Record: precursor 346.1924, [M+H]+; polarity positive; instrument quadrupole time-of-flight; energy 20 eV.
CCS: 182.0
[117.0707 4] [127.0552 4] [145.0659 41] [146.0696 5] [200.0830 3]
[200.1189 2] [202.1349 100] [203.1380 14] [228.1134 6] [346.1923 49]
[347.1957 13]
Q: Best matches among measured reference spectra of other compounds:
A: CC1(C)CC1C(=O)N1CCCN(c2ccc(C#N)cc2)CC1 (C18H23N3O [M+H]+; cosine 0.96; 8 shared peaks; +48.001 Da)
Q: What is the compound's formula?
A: C22H23N3O
Q: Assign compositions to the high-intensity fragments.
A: 228.1134 C13H14N3O+; 202.1349 C12H16N3+; 145.0659 C10H9O+; 127.0552 C10H7+; 117.0707 C9H9+
Q: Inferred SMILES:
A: c1ccccc1C1CC1C(=O)N1CCCN(c2ccccc2C#N)CC1
